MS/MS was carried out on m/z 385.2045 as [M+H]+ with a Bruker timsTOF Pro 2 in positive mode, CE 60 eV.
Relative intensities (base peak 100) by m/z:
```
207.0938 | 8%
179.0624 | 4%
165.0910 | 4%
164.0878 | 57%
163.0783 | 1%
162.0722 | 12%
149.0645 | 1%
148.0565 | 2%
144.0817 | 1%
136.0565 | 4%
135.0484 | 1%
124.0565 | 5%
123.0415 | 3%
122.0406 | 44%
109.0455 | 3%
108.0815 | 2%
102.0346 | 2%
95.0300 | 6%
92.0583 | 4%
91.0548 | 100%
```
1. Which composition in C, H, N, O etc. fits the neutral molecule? C21H25FN4O2
2. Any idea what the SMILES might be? CC(NC(=O)NC1CCN(c2ccccc2F)C1)C(=O)NCc1ccccc1
